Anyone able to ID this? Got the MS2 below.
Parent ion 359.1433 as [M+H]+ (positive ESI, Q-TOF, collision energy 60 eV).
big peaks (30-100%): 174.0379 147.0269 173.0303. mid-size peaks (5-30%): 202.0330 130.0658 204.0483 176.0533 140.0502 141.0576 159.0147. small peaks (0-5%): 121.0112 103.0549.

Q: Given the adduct [M+H]+, what is the neutral mass? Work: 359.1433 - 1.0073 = 358.1360 Da.
Candidates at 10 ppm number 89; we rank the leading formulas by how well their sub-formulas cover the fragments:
C19H22N2O3S +2.5 ppm, 100%
C11H18N8O6 +3.1 ppm, 96%
C12H22N8OS2 +0.6 ppm, 89%
Top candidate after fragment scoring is C19H22N2O3S at +2.5 ppm with RDBE 10.
Peak-by-peak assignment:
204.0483 C11H10NOS+, loss of C8H13NO2
202.0330 C11H8NOS+, loss of C8H15NO2
176.0533 C10H10NS+, loss of C9H13NO3
174.0379 C10H8NS+, loss of C9H15NO3
173.0303 C10H7NS+, loss of C9H16NO3
159.0147 C9H5NS+, loss of C10H18NO3
Bond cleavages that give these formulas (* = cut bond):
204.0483 *C(=O)c1ccc(-c2ccsc2)nc1C
202.0330 *C(=O)c1ccc(-c2ccsc2)nc1C
176.0533 *c1ccc(-c2ccsc2)nc1C
174.0379 *c1ccc(-c2ccsc2)nc1C
What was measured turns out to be Cc1nc(-c2ccsc2)ccc1C(=O)N1CCCC(CCC(=O)O)C1, i.e. C19H22N2O3S.
Without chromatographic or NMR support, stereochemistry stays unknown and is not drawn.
